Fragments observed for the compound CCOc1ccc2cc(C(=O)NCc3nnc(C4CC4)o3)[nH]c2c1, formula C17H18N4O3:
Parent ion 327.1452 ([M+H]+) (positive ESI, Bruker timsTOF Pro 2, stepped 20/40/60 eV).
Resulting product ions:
strong: 188.0720 [C11H10NO2+]
medium: 105.0341; 132.0449 [C8H6NO+]; 160.0399 [C9H6NO2+]; 160.0763 [C10H10NO+]
Ion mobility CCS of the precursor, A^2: 186.9
